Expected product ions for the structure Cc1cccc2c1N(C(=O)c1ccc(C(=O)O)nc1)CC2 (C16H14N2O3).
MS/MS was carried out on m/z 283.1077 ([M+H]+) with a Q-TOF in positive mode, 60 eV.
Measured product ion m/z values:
142.066 <100%> 117.058 <66%> 132.081 <54%> 115.055 <53%> 167.073 <37%> 77.027 <31%> 218.083 <26%> 191.074 <21%> 194.060 <20%> 105.071 <19%> 221.072 <19%> 78.034 <18%> 217.077 <18%> 219.091 <17%> 196.076 <17%> 193.074 <15%> 154.065 <14%> 160.075 <13%> 166.066 <13%> 192.070 <13%>
Collision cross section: 166.1
